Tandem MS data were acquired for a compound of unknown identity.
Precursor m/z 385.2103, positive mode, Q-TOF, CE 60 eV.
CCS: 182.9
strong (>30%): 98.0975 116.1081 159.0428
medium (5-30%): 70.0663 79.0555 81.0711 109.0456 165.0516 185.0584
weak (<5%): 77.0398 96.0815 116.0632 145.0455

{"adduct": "[M+H]+", "formula": "C20H27F3N2O2", "rdbe": "7", "smiles": "O=C(NCC1(c2cccc(C(F)(F)F)c2)CCCC1)N1CCCC(CO)C1"}
